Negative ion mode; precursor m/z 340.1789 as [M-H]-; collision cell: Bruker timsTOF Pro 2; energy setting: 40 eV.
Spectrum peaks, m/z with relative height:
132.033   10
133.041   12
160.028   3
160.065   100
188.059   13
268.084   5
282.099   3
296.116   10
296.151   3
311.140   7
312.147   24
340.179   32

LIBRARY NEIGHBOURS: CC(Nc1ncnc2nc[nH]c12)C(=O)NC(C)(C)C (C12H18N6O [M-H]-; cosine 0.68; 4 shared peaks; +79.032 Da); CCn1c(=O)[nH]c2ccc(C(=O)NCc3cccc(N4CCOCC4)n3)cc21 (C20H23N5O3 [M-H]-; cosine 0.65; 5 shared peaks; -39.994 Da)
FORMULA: C18H23N5O2
RDBE: 10
GROUPS: amide; benzene ring; imidazole; pyrazole
SMILES: CCn1c(=O)[nH]c2ccc(C(=O)NC(c3cnn(C)c3)C(C)C)cc21
